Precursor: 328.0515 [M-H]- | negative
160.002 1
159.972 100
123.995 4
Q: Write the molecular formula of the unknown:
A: C15H17Cl2NO3
Q: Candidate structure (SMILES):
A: CC1CC(CC(C)C(=O)Nc2cc(Cl)ccc2Cl)C(=O)O1
Q: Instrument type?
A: Orbitrap ID-X
Q: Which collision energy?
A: NCE 60
